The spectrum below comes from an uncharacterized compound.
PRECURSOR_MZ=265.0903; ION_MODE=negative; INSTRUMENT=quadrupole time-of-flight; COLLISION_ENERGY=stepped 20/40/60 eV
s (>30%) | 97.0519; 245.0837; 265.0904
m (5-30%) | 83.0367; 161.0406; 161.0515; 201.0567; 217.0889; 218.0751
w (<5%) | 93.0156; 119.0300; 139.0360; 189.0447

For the [M-H]- case the neutral comes to 265.0903 + 1.0073 = 266.0976 Da.
Got 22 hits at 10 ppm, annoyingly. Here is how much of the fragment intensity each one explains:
C12H12F2N4O -1.3 ppm, 98%
C15H11FN4 +3.0 ppm, 94%
C7H15FN6O2S +5.5 ppm, 94%
C9H13F3N4O2 -5.6 ppm, 87%
m/z 139.0360 is explained by C12H12F2N4O as C8H5F2-; no subformula of C15H11FN4 matches it.
Given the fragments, C12H12F2N4O is the most plausible formula (-1.3 ppm; RDBE 8).
Going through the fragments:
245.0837 C12H10FN4O-, loss of hydrogen fluoride (FH)
217.0889 C11H10FN4-, loss of CHFO
201.0567 C10H6FN4-, loss of C2H5FO
97.0519 C3H5N4-, loss of C9H6F2O
83.0367 C2H3N4-, loss of C10H8F2O
These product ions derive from Cn1cnnc1NC(=O)CCc1cc(F)ccc1F, molecular formula C12H12F2N4O.
